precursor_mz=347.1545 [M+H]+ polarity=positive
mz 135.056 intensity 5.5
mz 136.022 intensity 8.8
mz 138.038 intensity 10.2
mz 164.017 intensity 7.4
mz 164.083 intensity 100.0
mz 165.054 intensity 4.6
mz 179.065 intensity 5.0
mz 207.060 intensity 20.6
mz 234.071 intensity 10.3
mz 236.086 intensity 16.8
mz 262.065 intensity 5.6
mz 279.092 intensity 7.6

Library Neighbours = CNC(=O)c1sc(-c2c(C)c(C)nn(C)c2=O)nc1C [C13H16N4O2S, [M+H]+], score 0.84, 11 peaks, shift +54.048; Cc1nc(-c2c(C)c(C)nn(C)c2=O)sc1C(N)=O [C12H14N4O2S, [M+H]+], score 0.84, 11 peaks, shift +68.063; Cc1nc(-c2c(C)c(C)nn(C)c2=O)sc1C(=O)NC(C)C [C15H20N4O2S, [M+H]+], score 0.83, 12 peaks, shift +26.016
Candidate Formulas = C17H22N4O2S (+2.5 ppm), C10H22F3N6O2P (-6.3 ppm), C14H18N8O3 (-8.6 ppm); 69 CHNOPSFCl formulas within 10 ppm
Formula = C17H22N4O2S
Smiles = Cc1nc(-c2c(C)c(C)nn(C)c2=O)sc1C(=O)NC(C)C1CC1
Instrument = Bruker timsTOF Pro 2
Collision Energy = 60 eV
Ccs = 186.2
